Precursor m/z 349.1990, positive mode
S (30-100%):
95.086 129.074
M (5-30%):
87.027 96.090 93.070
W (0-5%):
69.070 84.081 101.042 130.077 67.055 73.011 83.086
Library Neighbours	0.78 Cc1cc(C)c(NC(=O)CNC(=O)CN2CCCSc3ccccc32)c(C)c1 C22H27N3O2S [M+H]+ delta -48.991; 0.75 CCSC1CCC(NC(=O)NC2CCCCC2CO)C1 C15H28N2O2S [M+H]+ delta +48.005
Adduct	[M+H]+
Candidate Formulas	C14H26F2N6S (+2.7 ppm), C16H32N2O2S2 (+3.5 ppm), C11H22F2N10O (-8.3 ppm); 37 CHNOPSFCl formulas within 10 ppm
Formula	C16H32N2O2S2
Groups	secondary amine; sulfonamide; thioether; piperidine
Smiles	CC(C)CS(=O)(=O)N1CCC(NC2CSC(C(C)C)C2)CC1
Instrument	Bruker timsTOF Pro 2
Collision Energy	40 eV
